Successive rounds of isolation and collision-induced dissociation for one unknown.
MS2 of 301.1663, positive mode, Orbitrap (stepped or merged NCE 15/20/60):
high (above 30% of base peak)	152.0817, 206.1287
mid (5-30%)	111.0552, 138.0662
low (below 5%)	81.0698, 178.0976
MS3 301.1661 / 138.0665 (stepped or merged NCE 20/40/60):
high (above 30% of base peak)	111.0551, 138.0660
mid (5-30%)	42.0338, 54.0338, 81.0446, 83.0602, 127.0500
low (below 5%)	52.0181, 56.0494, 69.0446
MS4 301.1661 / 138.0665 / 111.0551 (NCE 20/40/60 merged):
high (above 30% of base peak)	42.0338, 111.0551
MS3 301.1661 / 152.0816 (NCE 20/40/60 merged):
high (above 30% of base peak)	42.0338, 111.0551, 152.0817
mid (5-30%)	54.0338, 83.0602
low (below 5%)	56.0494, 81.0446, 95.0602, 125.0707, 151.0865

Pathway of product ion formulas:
C16H21N4O2+, minus C10H13NO gives C6H8N3O+, minus CHN gives C5H7N2O+
C16H21N4O2+, minus C9H11NO gives C7H10N3O+
{"adduct": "[M+H]+", "formula": "C16H20N4O2", "smiles": "Cn1ccnc(N2CCCC(COc3ccncc3)C2)c1=O", "name": "1-methyl-3-{3-[(pyridin-4-yloxy)methyl]piperidin-1-yl}-1,2-dihydropyrazin-2-one"}
